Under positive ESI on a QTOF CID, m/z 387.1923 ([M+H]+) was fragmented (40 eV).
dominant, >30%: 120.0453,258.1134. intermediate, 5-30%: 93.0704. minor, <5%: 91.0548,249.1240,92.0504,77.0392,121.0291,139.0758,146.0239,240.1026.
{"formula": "C21H26N2O5", "smiles": "O=C(O)C1CCN(C(=O)c2ccc(NC(=O)C3CC34CCOCC4)cc2)CC1"}
